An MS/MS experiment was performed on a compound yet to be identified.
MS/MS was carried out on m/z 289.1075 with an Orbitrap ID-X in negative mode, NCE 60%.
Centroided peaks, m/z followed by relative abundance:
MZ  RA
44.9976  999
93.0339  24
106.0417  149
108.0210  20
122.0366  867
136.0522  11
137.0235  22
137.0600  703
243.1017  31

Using [M+HCOO]-, the arithmetic 289.1075 - 44.9982 gives 244.1093 Da for M.
The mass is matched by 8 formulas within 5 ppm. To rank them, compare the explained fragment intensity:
C15H16O3 -2.7 ppm, 100%
C10H17ClN4O +0.9 ppm, 99%
C9H17N4O2P +1.6 ppm, 99%
C13H18F2S -1.8 ppm, 99%
Chosen: C15H16O3. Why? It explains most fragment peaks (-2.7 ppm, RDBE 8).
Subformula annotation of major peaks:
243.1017 C15H15O3-, loss of formic acid from the adduct (CH2O2)
137.0600 C8H9O2-, loss of C8H8O3
122.0366 C7H6O2-, loss of C9H11O3
106.0417 C7H6O-, loss of C9H11O4
Substructures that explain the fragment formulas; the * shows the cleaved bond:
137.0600 *Cc1cc(O)cc(OC)c1
122.0366 *c1cc(O)cc(OC)c1
106.0417 *Cc1ccccc1O
Confirmed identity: Batatasin IV, C15H16O3, COc1cc(O)cc(CCc2ccccc2O)c1
Into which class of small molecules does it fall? Phenylpropanoids and polyketides / Stilbenes
